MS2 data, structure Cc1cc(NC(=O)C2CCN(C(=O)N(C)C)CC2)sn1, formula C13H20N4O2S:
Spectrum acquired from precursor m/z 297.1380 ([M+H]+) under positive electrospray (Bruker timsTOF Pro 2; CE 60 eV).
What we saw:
141.0120: 100, 72.0442: 48, 84.0807: 40, 99.9856: 30, 112.0761: 19, 94.0653: 15, 115.0326: 13
CCS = 165.9
